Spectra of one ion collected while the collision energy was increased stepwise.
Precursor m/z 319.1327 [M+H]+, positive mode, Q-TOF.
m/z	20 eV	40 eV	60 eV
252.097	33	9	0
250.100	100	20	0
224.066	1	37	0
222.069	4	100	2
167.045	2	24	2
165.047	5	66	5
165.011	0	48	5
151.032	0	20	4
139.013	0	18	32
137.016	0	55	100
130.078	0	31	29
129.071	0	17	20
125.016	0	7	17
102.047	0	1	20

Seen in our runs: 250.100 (C14H17ClNO+) tops the low-energy scan, 137.016 (C8H6Cl+) tops the high-energy scan.
- Give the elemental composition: C16H19ClN4O
- Which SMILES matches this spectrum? O=C(NCCCn1cncn1)C1(c2cccc(Cl)c2)CCC1
